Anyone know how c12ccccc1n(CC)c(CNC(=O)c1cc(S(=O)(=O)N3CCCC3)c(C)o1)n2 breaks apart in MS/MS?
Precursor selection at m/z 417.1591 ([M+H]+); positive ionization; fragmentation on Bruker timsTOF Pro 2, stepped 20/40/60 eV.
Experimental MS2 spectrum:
• 159.092 : 100 <C10H11N2+>
• 417.160 : 78 <C20H25N4O4S+>
• 131.061 : 11 <C8H7N2+>
• 118.065 : 8
• 119.062 : 4
• 91.055 : 4
• 147.092 : 3 <C9H11N2+>
• 92.050 : 3 <C6H6N+>
• 242.048 : 2 <C10H12NO4S+>
